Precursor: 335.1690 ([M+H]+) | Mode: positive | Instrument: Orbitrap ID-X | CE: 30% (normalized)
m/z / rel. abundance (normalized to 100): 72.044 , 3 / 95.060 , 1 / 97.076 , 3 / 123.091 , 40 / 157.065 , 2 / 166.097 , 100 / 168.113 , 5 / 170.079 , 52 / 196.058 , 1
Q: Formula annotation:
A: C14H21F3N4O2
Q: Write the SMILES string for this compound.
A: Cc1cc(CC(C)NC(=O)N2CCC(O)(C(F)(F)F)CC2)n[nH]1
